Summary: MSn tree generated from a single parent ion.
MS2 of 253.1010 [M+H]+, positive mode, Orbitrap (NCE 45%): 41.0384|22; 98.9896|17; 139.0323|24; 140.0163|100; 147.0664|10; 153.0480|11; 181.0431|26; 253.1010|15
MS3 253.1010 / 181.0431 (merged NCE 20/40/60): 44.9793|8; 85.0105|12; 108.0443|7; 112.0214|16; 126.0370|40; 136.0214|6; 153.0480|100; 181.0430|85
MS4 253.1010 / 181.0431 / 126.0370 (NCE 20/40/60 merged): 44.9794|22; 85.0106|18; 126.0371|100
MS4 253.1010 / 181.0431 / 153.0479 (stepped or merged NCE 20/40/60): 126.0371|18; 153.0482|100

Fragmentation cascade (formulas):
C12H17N2O2S+, minus C4H8O gives C8H9N2OS+, minus C2HNO gives C6H8NS+
C12H17N2O2S+, minus C4H8O gives C8H9N2OS+, minus CO gives C7H9N2S+
FORMULA	C12H16N2O2S
SMILES	Cc1nsc(C)c1C(=O)N(C1CC1)C1COC1
